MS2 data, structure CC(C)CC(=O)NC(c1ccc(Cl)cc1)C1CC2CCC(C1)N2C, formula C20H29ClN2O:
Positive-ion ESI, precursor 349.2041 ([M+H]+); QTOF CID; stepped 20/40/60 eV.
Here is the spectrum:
m/z 349.2054 (I 100) (C20H30ClN2O+)
m/z 248.1206 (I 90) (C15H19ClN+)
m/z 125.0157 (I 41) (C7H6Cl+)
m/z 82.0659 (I 6) (C5H8N+)
m/z 96.0817 (I 4) (C6H10N+)
m/z 163.0312 (I 3) (C10H8Cl+)
m/z 108.0815 (I 3) (C7H10N+)
m/z 191.0622 (I 3)
CCS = 189.9
